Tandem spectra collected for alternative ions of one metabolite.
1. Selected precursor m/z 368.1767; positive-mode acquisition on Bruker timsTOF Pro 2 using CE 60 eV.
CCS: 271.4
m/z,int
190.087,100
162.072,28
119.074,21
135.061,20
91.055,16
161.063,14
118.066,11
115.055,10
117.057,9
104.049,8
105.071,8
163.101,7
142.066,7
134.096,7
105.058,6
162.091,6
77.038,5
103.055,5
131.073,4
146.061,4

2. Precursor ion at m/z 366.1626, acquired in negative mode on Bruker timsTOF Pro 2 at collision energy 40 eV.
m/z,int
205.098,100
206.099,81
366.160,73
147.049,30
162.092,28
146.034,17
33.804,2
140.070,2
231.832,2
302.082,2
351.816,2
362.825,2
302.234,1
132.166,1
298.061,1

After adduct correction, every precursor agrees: 367.1694 from 368.1767 as [M+H]+; 367.1699 from 366.1626 as [M-H]-.
Top-ranked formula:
C21H22FN3O2
Fragmentation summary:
from the [M+H]+ precursor, 190.087 C11H12NO2+; 162.072 C10H9FN+; 161.063 C10H8FN+; 118.066 C8H8N+; 117.057 C8H7N+
Which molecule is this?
N-[2-(6-fluoro-1H-indol-3-yl)ethyl]-4-(morpholin-4-yl)benzamide
Structure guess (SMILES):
O=C(NCCc1c[nH]c2cc(F)ccc12)c1ccc(N2CCOCC2)cc1
